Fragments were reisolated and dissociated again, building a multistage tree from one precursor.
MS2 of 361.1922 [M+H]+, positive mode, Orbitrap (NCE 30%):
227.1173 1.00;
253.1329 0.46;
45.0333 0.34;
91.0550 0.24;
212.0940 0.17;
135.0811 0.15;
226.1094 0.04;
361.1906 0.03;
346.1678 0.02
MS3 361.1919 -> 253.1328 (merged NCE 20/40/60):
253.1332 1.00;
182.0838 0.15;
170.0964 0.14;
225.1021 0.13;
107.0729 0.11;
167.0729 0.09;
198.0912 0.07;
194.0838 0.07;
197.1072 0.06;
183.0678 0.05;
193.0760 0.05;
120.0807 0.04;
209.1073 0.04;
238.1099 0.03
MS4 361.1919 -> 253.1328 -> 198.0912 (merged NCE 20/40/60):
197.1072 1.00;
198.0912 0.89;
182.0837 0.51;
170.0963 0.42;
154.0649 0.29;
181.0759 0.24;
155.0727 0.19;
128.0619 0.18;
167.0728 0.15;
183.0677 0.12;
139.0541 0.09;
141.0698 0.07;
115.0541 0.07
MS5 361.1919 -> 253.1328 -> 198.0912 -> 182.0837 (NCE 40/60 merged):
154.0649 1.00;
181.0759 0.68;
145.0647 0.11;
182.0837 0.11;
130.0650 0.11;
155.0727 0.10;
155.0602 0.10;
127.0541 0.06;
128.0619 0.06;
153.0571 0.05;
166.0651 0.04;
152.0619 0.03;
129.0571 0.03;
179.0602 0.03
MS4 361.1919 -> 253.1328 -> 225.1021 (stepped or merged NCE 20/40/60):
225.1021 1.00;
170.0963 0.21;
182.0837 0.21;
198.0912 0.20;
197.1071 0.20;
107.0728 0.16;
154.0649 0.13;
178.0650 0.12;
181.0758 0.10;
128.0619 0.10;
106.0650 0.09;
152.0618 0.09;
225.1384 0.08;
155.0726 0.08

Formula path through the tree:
C20H26FN2O3+ -(C4H9FO2)-> C16H17N2O+ -(C3H5N)-> C13H12NO+
C20H26FN2O3+ -(C4H9FO2)-> C16H17N2O+ -(C2H4)-> C14H13N2O+
Formula	C20H25FN2O3
Name	Flobetapir
Smiles	CNc1ccc(C=Cc2ccc(OCCOCCOCCF)nc2)cc1
